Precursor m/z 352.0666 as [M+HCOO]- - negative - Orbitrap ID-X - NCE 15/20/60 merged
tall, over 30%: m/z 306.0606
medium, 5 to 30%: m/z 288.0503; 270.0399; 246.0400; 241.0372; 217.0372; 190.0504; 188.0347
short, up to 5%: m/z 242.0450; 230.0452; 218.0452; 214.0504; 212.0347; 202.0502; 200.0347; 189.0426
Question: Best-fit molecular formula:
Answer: C14H13NO7
Question: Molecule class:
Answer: Quinolines and derivatives / Benzoquinolines
Question: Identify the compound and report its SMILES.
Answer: O=C1NC2C(=CC(O)C(O)C2O)c2cc3c(c(O)c21)OCO3
Question: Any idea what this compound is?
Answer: Narciclasine
Question: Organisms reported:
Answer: Hymenocallis littoralis, Lycoris sanguinea, Lycoris radiata, Lycoris longituba, among others
